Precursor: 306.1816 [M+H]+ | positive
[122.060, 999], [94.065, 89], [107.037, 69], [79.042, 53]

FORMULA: C16H23N3O3
FRAGMENTS: 122.060 C7H8NO+; 107.037 C6H5NO+; 94.065 C6H8N+; 79.042 C5H5N+
SMILES: CCc1[nH]ccc1C(=O)NC1CCC(=O)NC1C1CCCO1
INSTRUMENT: Bruker timsTOF Pro 2
COLLISION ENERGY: 20/40/60 eV combined
CCS: 175.2
